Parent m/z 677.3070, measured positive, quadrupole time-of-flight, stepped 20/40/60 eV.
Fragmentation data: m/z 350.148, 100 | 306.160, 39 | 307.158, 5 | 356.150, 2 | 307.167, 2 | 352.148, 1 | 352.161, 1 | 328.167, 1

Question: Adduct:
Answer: [2M+Na]+
Question: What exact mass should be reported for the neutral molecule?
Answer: 327.1583
Question: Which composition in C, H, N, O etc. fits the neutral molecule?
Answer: C18H21N3O3
